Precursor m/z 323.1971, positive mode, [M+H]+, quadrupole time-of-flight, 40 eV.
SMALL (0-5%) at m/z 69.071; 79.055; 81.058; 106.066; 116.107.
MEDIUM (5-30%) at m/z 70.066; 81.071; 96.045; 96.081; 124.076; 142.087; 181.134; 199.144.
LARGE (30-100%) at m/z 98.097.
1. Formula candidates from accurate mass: C17H26N2O4 (+1.8 ppm), C12H27ClN6O2 (+4.4 ppm), C11H27N6O3P (+5.0 ppm); 23 CHNOPSFCl formulas within 10 ppm
2. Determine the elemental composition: C17H26N2O4
3. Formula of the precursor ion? C17H27N2O4+
4. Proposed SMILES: COc1ccc(OC(C)CNC(=O)N2CCCC(C)(O)C2)cc1
